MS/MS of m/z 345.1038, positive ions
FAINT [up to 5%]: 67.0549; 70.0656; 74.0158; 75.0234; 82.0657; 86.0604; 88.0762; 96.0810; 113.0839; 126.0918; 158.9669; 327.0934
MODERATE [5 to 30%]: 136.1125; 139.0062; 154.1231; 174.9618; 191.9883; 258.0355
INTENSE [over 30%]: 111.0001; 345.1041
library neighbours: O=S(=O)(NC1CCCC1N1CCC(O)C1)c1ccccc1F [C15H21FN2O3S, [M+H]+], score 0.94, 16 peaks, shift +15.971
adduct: [M+H]+
formula: C15H21ClN2O3S
precursor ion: C15H22ClN2O3S+
diagnostic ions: 70.0656 = pyrrolinium (proline/pyrrolidine immonium)
rdbe: 6
smiles: O=S(=O)(NC1CCCC1N1CCC(O)C1)c1ccccc1Cl
name: 2-chloro-N-[(1R,2S)-2-(3-hydroxypyrrolidin-1-yl)cyclopentyl]benzene-1-sulfonamide
instrument: Bruker timsTOF Pro 2
collision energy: stepped 20/40/60 eV
ccs: 174.0
